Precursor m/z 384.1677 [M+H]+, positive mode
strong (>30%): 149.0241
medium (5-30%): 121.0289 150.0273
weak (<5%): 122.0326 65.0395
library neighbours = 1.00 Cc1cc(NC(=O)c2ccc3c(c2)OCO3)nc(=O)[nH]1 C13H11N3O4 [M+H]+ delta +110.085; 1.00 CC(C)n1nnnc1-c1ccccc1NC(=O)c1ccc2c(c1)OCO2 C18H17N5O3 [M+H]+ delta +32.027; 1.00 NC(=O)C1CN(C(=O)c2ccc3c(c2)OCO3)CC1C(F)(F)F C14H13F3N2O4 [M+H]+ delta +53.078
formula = C19H21N5O4
precursor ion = C19H22N5O4+
rdbe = 12
smiles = Cc1nc2n(n1)CCN(C(=O)C1CCCN1C(=O)c1ccc3c(c1)OCO3)C2
instrument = Bruker timsTOF Pro 2
collision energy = 60 eV
ccs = 187.2
